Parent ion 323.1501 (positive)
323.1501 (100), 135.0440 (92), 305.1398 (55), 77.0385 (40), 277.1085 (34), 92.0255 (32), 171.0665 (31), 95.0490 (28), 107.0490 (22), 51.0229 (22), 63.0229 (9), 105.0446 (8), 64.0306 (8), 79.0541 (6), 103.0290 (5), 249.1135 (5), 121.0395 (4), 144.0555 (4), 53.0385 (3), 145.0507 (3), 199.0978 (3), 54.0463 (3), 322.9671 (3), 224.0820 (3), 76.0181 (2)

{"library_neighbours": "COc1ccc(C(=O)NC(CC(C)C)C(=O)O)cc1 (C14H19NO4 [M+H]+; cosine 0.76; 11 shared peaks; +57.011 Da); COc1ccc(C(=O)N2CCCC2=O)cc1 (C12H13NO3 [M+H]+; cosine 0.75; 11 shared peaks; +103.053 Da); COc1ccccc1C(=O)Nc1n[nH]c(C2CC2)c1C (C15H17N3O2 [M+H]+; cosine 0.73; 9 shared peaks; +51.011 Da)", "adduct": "[M+H]+", "formula": "C18H18N4O2", "groups": "amide, methoxy, benzene ring, pyridine", "smiles": "c1cccc(C(=O)Nc2cccn3nc(C4CCC4)nc23)c1OC", "name": "N-{2-CYCLOBUTYL-[1,2,4]TRIAZOLO[1,5-A]PYRIDIN-8-YL}-2-METHOXYBENZAMIDE", "instrument": "Orbitrap ID-X, MSn scans merged into one pseudo-MS2", "collision_energy": "stepped or merged NCE 20/30/40/60"}
